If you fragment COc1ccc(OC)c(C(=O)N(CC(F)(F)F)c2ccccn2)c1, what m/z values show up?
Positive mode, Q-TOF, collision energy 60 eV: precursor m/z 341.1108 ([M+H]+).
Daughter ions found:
(77.0401 57) (79.0193 18) (79.0558 7) (92.0271 34) (94.0424 14) (107.0138 46) (107.0502 24) (109.0661 6) (122.0373 100) (135.0087 8) (148.0401 2) (150.0322 42) (165.0556 38)
